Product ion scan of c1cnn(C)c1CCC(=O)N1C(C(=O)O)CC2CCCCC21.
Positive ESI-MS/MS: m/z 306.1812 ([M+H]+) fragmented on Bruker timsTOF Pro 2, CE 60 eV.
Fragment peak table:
strong (>30%): 95.061
medium (5-30%): 79.055 81.070 109.076 124.112
weak (<5%): 77.039 82.066 91.054 137.072 155.082
Ion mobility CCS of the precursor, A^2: 169.0
